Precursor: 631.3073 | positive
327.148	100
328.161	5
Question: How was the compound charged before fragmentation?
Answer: [2M+Na]+
Question: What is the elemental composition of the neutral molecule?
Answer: C17H21FN2O2
Question: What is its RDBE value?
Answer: 8
Question: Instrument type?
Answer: Bruker timsTOF Pro 2
Question: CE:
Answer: 40 eV
Question: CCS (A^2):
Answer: 252.0
